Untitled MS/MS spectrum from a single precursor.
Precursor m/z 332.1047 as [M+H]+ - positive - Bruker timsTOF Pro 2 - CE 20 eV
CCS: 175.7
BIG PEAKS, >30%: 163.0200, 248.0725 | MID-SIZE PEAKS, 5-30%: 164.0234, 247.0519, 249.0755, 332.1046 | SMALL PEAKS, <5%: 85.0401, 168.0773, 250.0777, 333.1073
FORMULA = C16H14FN3O4
SMILES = Cc1nnc(C2COCCN2C(=O)c2cc3cc(F)ccc3o2)o1
